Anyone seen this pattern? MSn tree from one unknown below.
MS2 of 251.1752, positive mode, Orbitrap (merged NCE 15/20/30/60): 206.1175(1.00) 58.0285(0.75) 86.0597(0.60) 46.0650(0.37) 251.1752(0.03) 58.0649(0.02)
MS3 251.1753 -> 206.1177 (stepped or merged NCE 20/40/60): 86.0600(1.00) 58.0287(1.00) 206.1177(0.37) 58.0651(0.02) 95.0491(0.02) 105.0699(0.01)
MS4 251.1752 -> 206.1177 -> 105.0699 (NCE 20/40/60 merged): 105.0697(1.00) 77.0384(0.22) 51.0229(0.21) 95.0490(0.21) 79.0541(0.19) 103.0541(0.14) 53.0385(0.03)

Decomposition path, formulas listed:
C14H23N2O2+ -(C2H7N)-> C12H16NO2+ -(C4H7NO2)-> C8H9+
Ionization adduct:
[M+H]+
Which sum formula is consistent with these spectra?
C14H22N2O2
Elucidated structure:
CCN(C)C(=O)Oc1cccc(C(C)N(C)C)c1
Give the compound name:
rivastigmine
